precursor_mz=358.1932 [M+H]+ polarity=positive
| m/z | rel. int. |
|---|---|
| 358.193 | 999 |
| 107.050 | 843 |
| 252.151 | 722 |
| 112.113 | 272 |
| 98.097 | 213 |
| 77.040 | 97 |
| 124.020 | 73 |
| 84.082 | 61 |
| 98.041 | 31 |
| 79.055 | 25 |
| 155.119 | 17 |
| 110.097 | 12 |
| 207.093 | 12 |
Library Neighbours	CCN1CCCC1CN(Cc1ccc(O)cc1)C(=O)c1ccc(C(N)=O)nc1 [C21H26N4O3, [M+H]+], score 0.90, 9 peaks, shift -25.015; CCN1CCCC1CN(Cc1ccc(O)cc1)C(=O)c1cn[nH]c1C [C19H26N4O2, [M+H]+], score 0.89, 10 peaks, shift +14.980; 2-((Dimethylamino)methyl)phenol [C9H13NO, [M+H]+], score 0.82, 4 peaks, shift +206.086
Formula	C20H24FN3O2
Groups	amide, phenol, tertiary amine, benzene ring, pyridine, pyrrolidine, aryl fluoride
Name	N-[(1-ethylpyrrolidin-2-yl)methyl]-3-fluoro-N-[(4-hydroxyphenyl)methyl]pyridine-4-carboxamide
Smiles	CCN1CCCC1CN(Cc1ccc(O)cc1)C(=O)c1ccncc1F
Instrument	Bruker timsTOF Pro 2
Collision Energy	20/40/60 eV combined
Ccs	183.2
